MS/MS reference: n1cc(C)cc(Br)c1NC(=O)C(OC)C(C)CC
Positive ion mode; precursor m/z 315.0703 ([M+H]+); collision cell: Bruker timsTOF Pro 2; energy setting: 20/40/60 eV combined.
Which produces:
peakList = [(91.042, 6, "C6H5N+"), (97.066, 5, "C6H9O+"), (101.097, 18, "C6H13O+"), (108.069, 6, "C6H8N2+"), (142.950, 5), (169.961, 22, "C6H5BrN+"), (186.988, 47, "C6H8BrN2+"), (198.987, 10, "C7H8BrN2+"), (212.967, 66, "C7H6BrN2O+"), (226.982, 12, "C8H8BrN2O+"), (255.050, 26, "C11H16BrN2+"), (283.045, 46, "C12H16BrN2O+"), (315.071, 100, "C13H20BrN2O2+")]
Ion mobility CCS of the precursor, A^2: 162.6
